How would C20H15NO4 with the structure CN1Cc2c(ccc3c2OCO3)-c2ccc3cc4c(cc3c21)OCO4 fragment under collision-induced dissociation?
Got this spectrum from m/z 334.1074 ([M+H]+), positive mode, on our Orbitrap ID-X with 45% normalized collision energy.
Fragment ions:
- Masse 318.0758 Int. 100 = C19H12NO4+
- Masse 319.0835 Int. 65 = C19H13NO4+
- Masse 304.0965 Int. 16 = C19H14NO3+
- Masse 276.1015 Int. 14 = C18H14NO2+
- Masse 317.0799 Int. 2 = C20H13O4+
- Masse 332.0909 Int. 2
